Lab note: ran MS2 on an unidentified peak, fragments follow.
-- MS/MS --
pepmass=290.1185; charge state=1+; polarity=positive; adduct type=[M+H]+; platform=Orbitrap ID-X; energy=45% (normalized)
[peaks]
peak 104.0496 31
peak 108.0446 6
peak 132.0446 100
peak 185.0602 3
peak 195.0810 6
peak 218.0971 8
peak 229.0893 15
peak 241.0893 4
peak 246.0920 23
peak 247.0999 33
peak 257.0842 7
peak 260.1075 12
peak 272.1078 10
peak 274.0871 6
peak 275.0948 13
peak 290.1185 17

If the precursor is [M+H]+, then M = 290.1185 - 1.0073 = 289.1112 Da.
At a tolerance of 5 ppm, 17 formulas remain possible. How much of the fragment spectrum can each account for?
C16H16FNO3 -0.7 ppm, 53%
C11H17ClFN5O +2.3 ppm, 54%
C10H17FN5O2P +2.9 ppm, 100%
C19H15NO2 +3.3 ppm, 100%
C9H13F2N7O2 +4.7 ppm, 100%
Result: C19H15NO2 (+3.3 ppm, RDBE 13). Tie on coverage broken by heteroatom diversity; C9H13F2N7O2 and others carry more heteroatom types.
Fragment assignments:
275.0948 C18H13NO2+, loss of a methyl radical (CH3)
260.1075 C18H14NO+, loss of formaldehyde (CH2O)
247.0999 C17H13NO+, loss of C2H3O
246.0920 C17H12NO+, loss of C2H4O
229.0893 C17H11N+, loss of C2H5O2
132.0446 C8H6NO+, loss of C11H10O
104.0496 C7H6N+, loss of C12H10O2
Hence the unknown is c1ccncc1C=CC(=O)c1ccc2cc(OC)ccc2c1, corresponding to C19H15NO2.
Mirror-image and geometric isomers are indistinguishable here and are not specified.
